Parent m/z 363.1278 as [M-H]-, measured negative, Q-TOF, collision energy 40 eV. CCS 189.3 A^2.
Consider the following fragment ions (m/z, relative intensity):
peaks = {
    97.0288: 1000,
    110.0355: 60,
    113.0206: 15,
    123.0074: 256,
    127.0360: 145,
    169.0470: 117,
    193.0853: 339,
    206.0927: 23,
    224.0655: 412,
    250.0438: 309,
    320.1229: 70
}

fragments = 320.1229 C16H16F2N3O2-; 250.0438 C11H6F2N3O2-; 224.0655 C10H8F2N3O-; 169.0470 C9H7F2O-; 127.0360 C7H5F2-
neutral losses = CHNO (isocyanic acid) to 320.1229
formula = C17H18F2N4O3
groups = amide, lactam, benzene ring, aryl fluoride
smiles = CCC1(c2nc(CC(=O)NCc3ccc(F)c(F)c3)no2)CCNC1=O
name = N-[(3,4-difluorophenyl)methyl]-2-[5-(3-ethyl-2-oxopyrrolidin-3-yl)-1,2,4-oxadiazol-3-yl]acetamide
